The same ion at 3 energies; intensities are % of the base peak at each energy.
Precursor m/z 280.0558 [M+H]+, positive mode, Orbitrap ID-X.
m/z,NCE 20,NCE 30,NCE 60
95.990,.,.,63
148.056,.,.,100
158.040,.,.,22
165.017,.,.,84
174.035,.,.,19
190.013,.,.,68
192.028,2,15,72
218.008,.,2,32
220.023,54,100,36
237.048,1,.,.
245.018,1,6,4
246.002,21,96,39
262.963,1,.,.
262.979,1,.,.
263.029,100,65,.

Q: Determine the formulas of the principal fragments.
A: 263.029 C12H8FN2O2S+, 246.002 C12H5FNO2S+, 220.023 C11H7FNOS+, 218.008 C11H5FNOS+, 192.028 C10H7FNS+, 190.013 C10H5FNS+, 95.990 C4H2NS+
Q: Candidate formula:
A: C12H10FN3O2S
Q: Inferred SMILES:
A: NC(=O)Nc1sc(-c2ccc(F)cc2)cc1C(N)=O
Q: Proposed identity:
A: TPCA-1
